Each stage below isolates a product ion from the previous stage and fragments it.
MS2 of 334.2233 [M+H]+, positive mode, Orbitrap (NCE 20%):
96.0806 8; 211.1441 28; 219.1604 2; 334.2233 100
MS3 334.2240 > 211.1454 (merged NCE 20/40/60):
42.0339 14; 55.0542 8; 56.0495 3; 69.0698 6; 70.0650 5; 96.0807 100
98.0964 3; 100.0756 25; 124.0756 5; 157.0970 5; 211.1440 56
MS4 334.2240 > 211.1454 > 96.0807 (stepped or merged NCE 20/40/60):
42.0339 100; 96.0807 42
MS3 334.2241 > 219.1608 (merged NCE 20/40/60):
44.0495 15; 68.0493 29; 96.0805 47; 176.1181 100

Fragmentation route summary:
C17H28N5O2+ -(C6H9N3)-> C11H19N2O2+ -(C5H9NO2)-> C6H10N+
C17H28N5O2+ -(C5H9NO2)-> C12H19N4+
FORMULA	C17H27N5O2
SMILES	Cc1cc(N(C)C2CCN(CC(=O)N3CCOCC3)CC2)ncn1
